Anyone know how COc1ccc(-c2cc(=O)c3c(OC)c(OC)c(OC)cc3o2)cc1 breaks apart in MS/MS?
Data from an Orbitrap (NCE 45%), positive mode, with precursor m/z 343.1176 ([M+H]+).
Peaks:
strong (>30%): 282.090 299.092 313.072
medium (5-30%): 135.044 168.042 253.086 254.094 267.066 280.074 281.082 285.077 297.077 309.077 310.085 311.093 327.087 343.118
weak (<5%): 132.057 133.065 328.095
